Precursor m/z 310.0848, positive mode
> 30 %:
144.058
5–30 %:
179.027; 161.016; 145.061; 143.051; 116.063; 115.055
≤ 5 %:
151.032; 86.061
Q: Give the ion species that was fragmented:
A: [M+H]+
Q: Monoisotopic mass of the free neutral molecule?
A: 309.0768
Q: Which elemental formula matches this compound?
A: C15H16ClNO4
Q: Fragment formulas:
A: 179.027 C10H8ClO+, 161.016 C10H6Cl+, 143.051 C10H7O+, 116.063 C9H8+, 115.055 C9H7+
Q: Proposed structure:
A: O=C(O)C1CN(C(=O)C2CC2c2ccccc2Cl)CCO1
Q: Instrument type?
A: Bruker timsTOF Pro 2
Q: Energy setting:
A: 40 eV
Q: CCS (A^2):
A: 165.7
